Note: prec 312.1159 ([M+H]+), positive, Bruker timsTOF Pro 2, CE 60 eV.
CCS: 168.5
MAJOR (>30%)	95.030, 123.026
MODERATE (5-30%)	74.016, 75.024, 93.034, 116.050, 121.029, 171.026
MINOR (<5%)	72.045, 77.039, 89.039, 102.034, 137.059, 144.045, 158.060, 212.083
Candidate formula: C14H15F2N3O3. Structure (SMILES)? c1(OC(F)F)ccccc1C(=O)Nc1c(C)nn(C)c1OC.
